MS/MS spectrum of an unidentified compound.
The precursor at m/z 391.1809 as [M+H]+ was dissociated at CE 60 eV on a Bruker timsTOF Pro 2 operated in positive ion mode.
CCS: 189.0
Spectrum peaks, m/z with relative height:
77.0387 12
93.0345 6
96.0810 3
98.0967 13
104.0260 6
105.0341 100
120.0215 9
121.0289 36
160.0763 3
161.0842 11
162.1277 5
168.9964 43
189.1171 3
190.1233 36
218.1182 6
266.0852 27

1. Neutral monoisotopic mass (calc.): 390.1726
2. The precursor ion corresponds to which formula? C19H27N4O3S+
3. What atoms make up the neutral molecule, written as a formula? C19H26N4O3S
4. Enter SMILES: O=C(NCCCn1ccnc1)c1cccc(S(=O)(=O)N2CCCCCC2)c1
